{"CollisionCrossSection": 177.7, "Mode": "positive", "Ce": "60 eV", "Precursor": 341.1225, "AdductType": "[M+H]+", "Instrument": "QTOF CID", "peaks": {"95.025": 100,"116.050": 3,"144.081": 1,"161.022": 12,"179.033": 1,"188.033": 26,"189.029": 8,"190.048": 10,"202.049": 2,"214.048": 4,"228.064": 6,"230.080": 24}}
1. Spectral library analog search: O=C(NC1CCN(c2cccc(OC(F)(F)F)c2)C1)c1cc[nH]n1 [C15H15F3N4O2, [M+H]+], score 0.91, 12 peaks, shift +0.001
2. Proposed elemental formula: C15H15F3N4O2
3. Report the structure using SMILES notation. O=C(NC1CCN(c2cccc(OC(F)(F)F)c2)C1)c1cn[nH]c1
